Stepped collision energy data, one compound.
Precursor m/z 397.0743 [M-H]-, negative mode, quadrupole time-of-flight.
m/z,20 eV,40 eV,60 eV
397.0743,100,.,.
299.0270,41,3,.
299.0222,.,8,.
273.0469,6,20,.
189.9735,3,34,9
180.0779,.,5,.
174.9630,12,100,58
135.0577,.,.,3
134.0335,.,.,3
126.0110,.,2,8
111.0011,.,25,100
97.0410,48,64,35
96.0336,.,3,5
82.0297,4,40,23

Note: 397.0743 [C16H18ClN4O4S-] is the top peak at low CE, replaced by 111.0011 [C6H4Cl-] once the energy is high.
Q: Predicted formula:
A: C16H19ClN4O4S
Q: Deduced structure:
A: Cc1cc(NC(=O)CN2CCN(S(=O)(=O)c3ccc(Cl)cc3)CC2)no1
Q: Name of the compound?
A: 2-[4-(4-chlorobenzenesulfonyl)piperazin-1-yl]-N-(5-methyl-1,2-oxazol-3-yl)acetamide
